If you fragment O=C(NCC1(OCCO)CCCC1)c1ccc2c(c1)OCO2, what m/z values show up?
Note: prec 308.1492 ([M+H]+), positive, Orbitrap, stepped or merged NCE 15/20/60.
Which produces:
65.0382 3
79.0538 3
81.0695 9
121.0280 3
139.0386 3
149.0229 100
246.1124 98
